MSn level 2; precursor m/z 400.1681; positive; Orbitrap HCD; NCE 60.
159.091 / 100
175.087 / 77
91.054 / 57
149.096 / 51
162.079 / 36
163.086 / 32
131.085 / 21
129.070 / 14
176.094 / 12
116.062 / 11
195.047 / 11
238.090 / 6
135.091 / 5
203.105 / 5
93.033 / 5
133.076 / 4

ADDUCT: [M+H]+
CANDIDATE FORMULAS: C9H25F4N9S2 (-0.6 ppm), C18H29ClF3NOS (-0.6 ppm), C21H25N3O3S (-2.1 ppm); 56 CHNOPSFCl formulas within 5 ppm
FORMULA: C21H25N3O3S
FRAGMENTS: 176.094 C10H12N2O+, 175.087 C10H11N2O+, 163.086 C9H11N2O+, 162.079 C9H10N2O+, 159.091 C10H11N2+, 131.085 C10H11+, 129.070 C10H9+, 91.054 C7H7+
DIAGNOSTIC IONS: 91.054 = benzyl/tropylium
GROUPS: sulfonamide, benzene ring, furan, pyrazole
SMILES: Cc1nn(CCNS(=O)(=O)c2ccc3c(c2)CCCC3)c(C)c1-c1ccco1
